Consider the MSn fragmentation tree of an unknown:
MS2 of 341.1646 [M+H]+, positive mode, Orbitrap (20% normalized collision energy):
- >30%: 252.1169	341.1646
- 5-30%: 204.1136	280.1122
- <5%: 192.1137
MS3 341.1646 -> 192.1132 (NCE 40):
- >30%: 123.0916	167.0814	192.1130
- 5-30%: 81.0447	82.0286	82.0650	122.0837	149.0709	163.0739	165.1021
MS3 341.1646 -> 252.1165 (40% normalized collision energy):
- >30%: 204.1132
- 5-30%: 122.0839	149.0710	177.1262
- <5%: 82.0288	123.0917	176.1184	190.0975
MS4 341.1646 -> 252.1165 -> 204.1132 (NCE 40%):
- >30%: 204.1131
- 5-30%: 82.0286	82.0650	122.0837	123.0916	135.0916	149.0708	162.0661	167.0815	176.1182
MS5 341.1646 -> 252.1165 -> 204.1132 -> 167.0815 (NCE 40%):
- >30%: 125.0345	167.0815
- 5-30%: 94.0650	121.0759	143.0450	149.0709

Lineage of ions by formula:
C15H25N4O3S+ -(C5H11NO2S)-> C10H14N3O+
C15H25N4O3S+ -(C3H7NO2)-> C12H18N3OS+ -(CH4S)-> C11H14N3O+
formula: C15H24N4O3S
smiles: CON(C)C(=O)C(CCSC)NC(=O)c1cnc2n1CCCC2
